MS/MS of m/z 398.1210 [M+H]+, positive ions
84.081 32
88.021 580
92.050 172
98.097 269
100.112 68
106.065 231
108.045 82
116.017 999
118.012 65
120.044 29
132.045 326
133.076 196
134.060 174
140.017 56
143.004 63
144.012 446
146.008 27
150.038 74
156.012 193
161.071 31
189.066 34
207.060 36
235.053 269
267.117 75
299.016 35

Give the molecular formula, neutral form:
C17H23N3O4S2
Q: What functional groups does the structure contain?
amide, lactam, sulfonamide, thioether, benzene ring, piperidine
Translate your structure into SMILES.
N1(CC(=O)Nc2ccc(S(=O)(=O)N3CCC(C)CC3)cc2)CSCC1=O
Instrument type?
Bruker timsTOF Pro 2
Which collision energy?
40 eV
CCS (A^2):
198.6
